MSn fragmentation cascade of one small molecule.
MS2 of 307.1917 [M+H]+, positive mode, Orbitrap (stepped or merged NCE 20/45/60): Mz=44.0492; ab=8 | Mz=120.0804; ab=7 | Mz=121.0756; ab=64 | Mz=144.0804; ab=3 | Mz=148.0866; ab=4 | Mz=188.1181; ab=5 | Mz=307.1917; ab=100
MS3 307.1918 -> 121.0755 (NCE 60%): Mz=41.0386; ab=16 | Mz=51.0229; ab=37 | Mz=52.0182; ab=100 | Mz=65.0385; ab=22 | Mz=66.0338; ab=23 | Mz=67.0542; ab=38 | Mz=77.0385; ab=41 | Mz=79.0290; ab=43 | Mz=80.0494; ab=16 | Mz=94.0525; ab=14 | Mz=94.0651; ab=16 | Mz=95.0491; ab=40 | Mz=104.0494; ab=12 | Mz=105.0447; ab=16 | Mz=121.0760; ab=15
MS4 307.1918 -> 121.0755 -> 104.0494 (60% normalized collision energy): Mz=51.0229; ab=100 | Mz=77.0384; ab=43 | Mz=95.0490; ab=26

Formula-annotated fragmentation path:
C19H23N4+ -(C12H14N2)-> C7H9N2+ -(H3N)-> C7H6N+
Suggest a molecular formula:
C19H22N4
SMILES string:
n1cnc(C2CC2)cc1N1CC2CN(c3ccccc3)CC2C1
